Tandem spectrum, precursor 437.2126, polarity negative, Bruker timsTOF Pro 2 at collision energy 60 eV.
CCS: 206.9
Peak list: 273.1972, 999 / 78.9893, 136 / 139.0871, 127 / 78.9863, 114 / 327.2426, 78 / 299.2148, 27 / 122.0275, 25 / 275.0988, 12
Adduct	[M+HCOO]-
Formula	C21H32N2O3S
Precursor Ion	C22H33N2O5S-
Smiles	C1CCCC1(NC(=O)CN1CCS(=O)(=O)CC1)c1ccc(C(C)(C)C)cc1
